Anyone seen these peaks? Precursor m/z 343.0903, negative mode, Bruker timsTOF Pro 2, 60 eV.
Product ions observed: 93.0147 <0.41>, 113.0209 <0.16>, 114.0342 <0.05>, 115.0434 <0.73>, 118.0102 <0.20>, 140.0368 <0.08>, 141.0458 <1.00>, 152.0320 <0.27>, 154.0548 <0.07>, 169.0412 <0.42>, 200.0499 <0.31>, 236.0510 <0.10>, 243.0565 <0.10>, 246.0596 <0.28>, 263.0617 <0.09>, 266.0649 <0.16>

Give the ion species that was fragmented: [M-H]-. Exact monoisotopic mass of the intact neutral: 344.0972. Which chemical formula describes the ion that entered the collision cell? C18H13F2N2O3-. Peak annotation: 169.0412 C10H5N2O-, 152.0320 C8H4F2N-, 141.0458 C9H5N2-, 118.0102 C7HFN-, 93.0147 C6H2F-. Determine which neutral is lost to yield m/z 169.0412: C8H8F2O2. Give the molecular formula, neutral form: C18H14F2N2O3. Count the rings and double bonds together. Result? 12. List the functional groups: ester, amide, methoxy, benzene ring, indole, aryl fluoride. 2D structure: COC(=O)C(NC(=O)c1cccc2[nH]ccc12)c1cc(F)ccc1F.
